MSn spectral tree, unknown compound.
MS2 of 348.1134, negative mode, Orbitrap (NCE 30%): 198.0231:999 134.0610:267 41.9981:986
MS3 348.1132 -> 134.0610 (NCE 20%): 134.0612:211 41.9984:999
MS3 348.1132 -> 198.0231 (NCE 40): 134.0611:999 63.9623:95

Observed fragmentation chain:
C15H18N5O3S- -(C7H10N4O2S)-> C8H8NO-
C15H18N5O3S- -(C7H10N4)-> C8H8NO3S-
1. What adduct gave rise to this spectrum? [M-H]-
2. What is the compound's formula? C15H19N5O3S
3. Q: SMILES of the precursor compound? Cc1ccc(S(=O)(=O)N2CCCC2c2nncn2C)cc1C(N)=O
